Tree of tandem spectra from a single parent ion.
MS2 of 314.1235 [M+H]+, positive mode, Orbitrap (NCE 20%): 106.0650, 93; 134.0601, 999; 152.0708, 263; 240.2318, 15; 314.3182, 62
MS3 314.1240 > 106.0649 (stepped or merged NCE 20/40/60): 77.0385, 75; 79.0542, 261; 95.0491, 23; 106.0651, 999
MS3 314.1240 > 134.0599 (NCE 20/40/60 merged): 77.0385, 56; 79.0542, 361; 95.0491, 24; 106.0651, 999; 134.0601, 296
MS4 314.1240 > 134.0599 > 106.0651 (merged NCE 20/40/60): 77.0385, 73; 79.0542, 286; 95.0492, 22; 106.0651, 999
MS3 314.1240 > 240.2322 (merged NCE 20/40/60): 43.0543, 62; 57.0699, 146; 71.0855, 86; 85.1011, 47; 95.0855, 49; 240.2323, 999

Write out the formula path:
C14H20NO7+ -(C7H12O7)-> C7H8N+
C14H20NO7+ -(C6H12O6)-> C8H8NO+ -(CO)-> C7H8N+
- Elemental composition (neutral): C14H19NO7
- Structure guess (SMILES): NC(=O)C(OC1OC(CO)C(O)C(O)C1O)c1ccccc1
